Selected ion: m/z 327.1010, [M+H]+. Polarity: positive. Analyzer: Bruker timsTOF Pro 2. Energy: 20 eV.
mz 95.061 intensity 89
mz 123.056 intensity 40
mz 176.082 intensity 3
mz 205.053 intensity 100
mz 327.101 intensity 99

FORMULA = C17H15ClN4O
FRAGMENTS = 205.053 C11H10ClN2+; 123.056 C6H7N2O+; 95.061 C5H7N2+
SMILES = c1c(Cl)ccc2c1cc1n2CCN(C(=O)c2cnnc(C)c2)C1
